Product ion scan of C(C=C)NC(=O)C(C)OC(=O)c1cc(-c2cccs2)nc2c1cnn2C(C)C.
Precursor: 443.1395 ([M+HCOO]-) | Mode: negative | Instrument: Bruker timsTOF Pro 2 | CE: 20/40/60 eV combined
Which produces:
242.076 ... 100; 286.065 ... 56; 154.050 ... 34; 397.132 ... 27; 200.041 ... 12; 215.065 ... 4;
243.090 ... 4; 199.022 ... 4; 314.099 ... 3; 314.095 ... 3; 325.118 ... 3; 243.073 ... 3
